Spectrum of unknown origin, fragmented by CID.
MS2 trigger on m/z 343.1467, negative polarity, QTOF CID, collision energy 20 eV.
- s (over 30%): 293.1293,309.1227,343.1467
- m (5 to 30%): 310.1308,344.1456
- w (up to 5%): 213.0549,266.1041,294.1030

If [M-H]- is correct, the neutral compound is 343.1467 + 1.0073 = 344.1540 Da.
60 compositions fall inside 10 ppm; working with C19H21FN2O3 (+1.0 ppm; RDBE 10).
Fragments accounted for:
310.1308 C18H18N2O3-, loss of CH2F
309.1227 C18H17N2O3-, loss of CH3F
294.1030 C17H14N2O3-, loss of C2H6F
293.1293 C18H17N2O2-, loss of CH3FO
Conclusion: N-[2-fluoro-6-(pyrrolidin-1-yl)phenyl]-3,5-dimethoxybenzamide, C19H21FN2O3, O(C)c1cc(OC)cc(C(=O)Nc2c(F)cccc2N2CCCC2)c1.
